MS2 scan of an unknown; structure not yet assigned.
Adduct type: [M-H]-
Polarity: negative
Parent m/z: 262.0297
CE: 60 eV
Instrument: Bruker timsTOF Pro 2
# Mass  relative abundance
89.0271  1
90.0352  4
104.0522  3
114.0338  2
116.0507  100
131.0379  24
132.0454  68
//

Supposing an [M-H]- ion, M works out to 262.0297 + 1.0073 = 263.0370 Da.
Mass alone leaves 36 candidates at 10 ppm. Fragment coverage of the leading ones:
C11H7ClFN5 -1.6 ppm, 100%
C11H9N3O3S +2.0 ppm, 100%
C8H7F2N3O5 +6.1 ppm, 100%
C9H6FN7S -7.5 ppm, 100%
C11H9N3O3S and C11H7ClFN5 explain the fragments about equally well. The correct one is C11H9N3O3S (+2.0 ppm, RDBE 9).
Consistent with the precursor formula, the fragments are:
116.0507 C8H6N-, loss of C3H2N2O3S
104.0522 C7H6N-, loss of C4H2N2O3S
Top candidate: 4-cyano-2-methyl-N-(1,2-oxazol-3-yl)benzene-1-sulfonamide, C11H9N3O3S, SMILES Cc1cc(C#N)ccc1S(=O)(=O)Nc1ccon1
